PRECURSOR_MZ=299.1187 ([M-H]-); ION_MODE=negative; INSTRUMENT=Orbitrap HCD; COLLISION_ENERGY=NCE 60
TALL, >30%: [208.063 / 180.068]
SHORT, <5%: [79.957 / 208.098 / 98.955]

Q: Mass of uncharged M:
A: 300.1263
Q: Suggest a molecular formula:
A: C20H16N2O
Q: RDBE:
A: 14
Q: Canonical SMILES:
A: c1(Cn2c(-c3ccc(O)cc3)nc3ccccc32)ccccc1
